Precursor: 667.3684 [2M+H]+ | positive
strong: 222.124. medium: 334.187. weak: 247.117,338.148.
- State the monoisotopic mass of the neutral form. 333.1801
- Formula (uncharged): C16H23N5O3
- What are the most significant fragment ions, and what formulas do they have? 334.187 C16H24N5O3+, 222.124 C11H16N3O2+
- Enter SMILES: CC(C)c1nc(C2CCCN2Cc2cc(=O)n(C)c(=O)n2C)no1
- MS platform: Bruker timsTOF Pro 2
- CE: 40 eV
- Collision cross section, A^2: 244.8
